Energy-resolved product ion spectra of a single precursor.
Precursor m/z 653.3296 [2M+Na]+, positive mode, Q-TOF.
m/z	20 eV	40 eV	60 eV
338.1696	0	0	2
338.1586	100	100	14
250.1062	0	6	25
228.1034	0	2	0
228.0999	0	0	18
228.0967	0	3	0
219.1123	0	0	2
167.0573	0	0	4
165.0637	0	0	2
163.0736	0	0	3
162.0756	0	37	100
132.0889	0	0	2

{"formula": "C16H21N5O2", "smiles": "c1cccc(C(NCc2nnnn2C2CC2)C(C)(C)C(=O)O)c1", "name": "3-{[(1-cyclopropyl-1H-1,2,3,4-tetrazol-5-yl)methyl]amino}-2,2-dimethyl-3-phenylpropanoic acid"}
